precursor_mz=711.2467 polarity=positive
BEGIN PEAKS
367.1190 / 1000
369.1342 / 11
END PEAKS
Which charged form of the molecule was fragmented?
[2M+Na]+
Exact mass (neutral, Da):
344.1285
Formula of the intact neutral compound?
C17H17FN4O3
Instrument:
Bruker timsTOF Pro 2
Collision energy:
40 eV
CCS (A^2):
244.7
